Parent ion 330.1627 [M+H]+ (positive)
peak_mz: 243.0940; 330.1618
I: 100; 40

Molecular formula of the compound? C18H20FN3O2. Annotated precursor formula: C18H21FN3O2+. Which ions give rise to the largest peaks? 243.0940 C14H12FN2O+. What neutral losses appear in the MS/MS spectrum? C4H9NO (morpholine) to 243.0940. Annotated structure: O=C(c1nn(-c2ccc(F)cc2)c2c1CCCC2)N1CCOCC1. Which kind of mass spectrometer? Bruker timsTOF Pro 2. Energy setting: 20 eV. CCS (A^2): 178.0.
